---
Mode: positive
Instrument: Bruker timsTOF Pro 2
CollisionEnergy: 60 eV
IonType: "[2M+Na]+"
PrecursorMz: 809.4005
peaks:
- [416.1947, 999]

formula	C23H27N3O3
fragments	416.1947 C23H27N3NaO3+
